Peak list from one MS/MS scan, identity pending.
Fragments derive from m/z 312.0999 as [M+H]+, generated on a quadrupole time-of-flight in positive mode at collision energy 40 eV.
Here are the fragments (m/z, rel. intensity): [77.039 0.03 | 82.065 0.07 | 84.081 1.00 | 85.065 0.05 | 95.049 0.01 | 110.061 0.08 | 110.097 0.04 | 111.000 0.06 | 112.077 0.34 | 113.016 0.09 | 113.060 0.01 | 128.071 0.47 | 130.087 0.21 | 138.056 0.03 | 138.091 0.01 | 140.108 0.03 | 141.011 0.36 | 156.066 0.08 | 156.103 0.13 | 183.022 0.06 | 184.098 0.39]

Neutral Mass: 311.0924
Fragments: 184.098 C9H14NO3+; 156.103 C8H14NO2+; 141.011 C7H6ClO+; 130.087 C6H12NO2+; 128.071 C6H10NO2+; 113.016 C6H6Cl+; 112.077 C6H10NO+; 84.081 C5H10N+
Formula: C15H18ClNO4
Groups: carboxylic acid, amide, benzene ring, pyrrolidine, aryl chloride
Smiles: CC1(C(=O)O)CCN(C(=O)CCOc2ccccc2Cl)C1
